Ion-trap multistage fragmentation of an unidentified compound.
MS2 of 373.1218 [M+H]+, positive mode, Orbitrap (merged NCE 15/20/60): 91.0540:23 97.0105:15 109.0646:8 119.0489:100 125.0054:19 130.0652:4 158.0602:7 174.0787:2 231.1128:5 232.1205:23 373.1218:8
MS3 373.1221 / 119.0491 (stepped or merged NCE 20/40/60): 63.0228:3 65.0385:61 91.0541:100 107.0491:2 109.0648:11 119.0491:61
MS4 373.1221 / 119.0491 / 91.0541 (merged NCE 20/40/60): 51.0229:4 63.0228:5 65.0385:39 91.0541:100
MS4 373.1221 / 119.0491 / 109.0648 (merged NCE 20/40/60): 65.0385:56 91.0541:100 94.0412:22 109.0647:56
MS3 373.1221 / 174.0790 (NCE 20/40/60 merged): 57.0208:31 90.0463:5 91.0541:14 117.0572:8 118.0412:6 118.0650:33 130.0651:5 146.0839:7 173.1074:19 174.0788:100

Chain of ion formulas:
C19H21N2O4S+, minus C9H11O3S gives C10H10N2O+
Which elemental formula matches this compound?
C19H20N2O4S
Propose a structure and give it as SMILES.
COCCNc1oc(-c2ccccc2C)nc1S(=O)(=O)c1ccccc1
